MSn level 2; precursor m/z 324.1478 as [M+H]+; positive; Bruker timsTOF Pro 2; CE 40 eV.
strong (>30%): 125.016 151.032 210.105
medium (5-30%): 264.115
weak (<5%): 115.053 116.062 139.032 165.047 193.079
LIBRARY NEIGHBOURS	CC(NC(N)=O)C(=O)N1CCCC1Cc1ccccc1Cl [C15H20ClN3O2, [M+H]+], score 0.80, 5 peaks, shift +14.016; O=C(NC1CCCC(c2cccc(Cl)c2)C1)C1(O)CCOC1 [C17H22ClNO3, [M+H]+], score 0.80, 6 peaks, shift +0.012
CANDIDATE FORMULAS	C13H25NO6S (+0.8 ppm), C16H22ClN3O2 (+1.5 ppm), C11H23Cl2N7 (+4.1 ppm), C9H19ClFN9O (+6.2 ppm); 36 CHNOPSFCl formulas within 10 ppm
FORMULA	C16H22ClN3O2
PRECURSOR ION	C16H23ClN3O2+
SMILES	NC(=O)NCCC(=O)N1CCCCCC1c1ccc(Cl)cc1
